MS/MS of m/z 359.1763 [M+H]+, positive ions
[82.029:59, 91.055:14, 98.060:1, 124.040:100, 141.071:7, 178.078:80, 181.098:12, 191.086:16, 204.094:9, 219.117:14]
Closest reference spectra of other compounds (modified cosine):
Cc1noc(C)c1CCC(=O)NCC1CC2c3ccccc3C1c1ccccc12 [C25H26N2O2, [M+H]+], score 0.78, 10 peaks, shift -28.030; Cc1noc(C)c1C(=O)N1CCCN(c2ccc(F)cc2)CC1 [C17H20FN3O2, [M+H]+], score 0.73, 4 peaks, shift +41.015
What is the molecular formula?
C23H22N2O2
What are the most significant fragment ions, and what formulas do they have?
191.086 C15H11+, 178.078 C14H10+, 124.040 C6H6NO2+, 91.055 C7H7+, 82.029 C4H4NO+
Hallmark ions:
91.055 = benzyl/tropylium
In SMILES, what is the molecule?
Cc1noc(C)c1C(=O)NCC1CC2c3ccccc3C1c1ccccc12
Instrument:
Bruker timsTOF Pro 2
Which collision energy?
40 eV
CCS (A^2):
185.2
